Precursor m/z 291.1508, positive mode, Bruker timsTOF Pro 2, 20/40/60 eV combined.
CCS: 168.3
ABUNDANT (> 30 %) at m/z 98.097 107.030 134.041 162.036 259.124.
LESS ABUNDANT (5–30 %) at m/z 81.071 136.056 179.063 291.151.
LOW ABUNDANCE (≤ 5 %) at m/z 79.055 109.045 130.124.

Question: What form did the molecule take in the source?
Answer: [M+H]+
Question: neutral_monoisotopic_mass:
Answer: 290.1431
Question: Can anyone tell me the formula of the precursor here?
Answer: C16H20FN2O2+
Question: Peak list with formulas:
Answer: 259.124 C15H16FN2O+, 179.063 C9H8FN2O+, 162.036 C9H5FNO+, 134.041 C8H5FN+, 98.097 C6H12N+
Question: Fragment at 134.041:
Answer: C8H5FN+
Question: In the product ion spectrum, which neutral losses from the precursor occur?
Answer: CH4O (methanol) to 259.124
Question: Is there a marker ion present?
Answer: 109.045 = fluorobenzyl
Question: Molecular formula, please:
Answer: C16H19FN2O2
Question: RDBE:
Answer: 8
Question: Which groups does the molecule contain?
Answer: amide, methoxy, benzene ring, indole, aryl fluoride
Question: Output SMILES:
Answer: COC1CCCCC1NC(=O)c1cc2c(F)cccc2[nH]1
